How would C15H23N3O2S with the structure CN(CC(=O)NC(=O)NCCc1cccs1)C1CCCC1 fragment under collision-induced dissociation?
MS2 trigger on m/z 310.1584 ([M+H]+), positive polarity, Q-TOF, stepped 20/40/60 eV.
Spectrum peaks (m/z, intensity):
183.1141:999[C9H15N2O2+] 115.0506:118[C4H7N2O2+] 157.1340:93[C8H17N2O+] 112.1124:89[C7H14N+] 310.1591:86[C15H24N3O2S+] 111.0267:57[C6H7S+] 89.0712:22[C3H9N2O+]
Collision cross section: 175.7
